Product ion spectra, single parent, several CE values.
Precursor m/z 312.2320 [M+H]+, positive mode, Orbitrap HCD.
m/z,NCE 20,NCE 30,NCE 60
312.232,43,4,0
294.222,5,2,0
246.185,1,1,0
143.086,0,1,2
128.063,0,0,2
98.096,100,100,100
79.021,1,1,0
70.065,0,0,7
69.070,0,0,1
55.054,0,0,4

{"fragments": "98.096 C6H12N+", "formula": "C21H29NO", "class": "Organic nitrogen compounds > Organonitrogen compounds > Amines", "smiles": "OC(CCN1CCCCC1)(c1ccccc1)C1CC2C=CC1C2", "name": "biperiden"}
